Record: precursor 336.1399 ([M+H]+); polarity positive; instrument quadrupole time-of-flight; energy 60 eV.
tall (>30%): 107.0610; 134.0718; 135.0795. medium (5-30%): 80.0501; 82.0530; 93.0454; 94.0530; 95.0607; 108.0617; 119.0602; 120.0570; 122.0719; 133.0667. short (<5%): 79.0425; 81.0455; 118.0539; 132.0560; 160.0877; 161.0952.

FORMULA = C16H19ClFN5
SMILES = c1(N2CCN(C)CC2)ncc(CNc2ccc(Cl)c(F)c2)cn1
